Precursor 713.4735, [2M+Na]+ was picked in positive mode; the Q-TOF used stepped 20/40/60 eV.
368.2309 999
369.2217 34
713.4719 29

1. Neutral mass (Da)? 345.2416
2. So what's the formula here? C20H31N3O2
3. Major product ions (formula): 368.2309 C20H31N3NaO2+
